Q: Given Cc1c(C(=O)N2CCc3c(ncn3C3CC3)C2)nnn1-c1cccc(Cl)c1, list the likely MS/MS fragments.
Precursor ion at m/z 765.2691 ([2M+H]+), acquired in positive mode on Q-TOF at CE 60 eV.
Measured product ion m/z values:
ABUNDANT, > 30 %: [147.092 [C9H11N2+] 162.103 [C9H12N3+] 190.098 [C10H12N3O+] 194.037 383.139 [C19H20ClN6O+]]
LESS ABUNDANT, 5–30 %: [135.092 [C8H11N2+]]
